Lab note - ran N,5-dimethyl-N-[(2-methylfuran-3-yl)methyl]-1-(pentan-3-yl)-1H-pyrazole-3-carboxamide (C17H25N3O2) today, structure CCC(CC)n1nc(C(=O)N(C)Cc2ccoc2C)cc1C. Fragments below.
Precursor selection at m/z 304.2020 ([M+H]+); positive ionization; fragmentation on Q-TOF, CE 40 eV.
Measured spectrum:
<pre>
67.0542 ... 7
95.0489 ... 32
109.0401 ... 100
179.1169 ... 11
</pre>
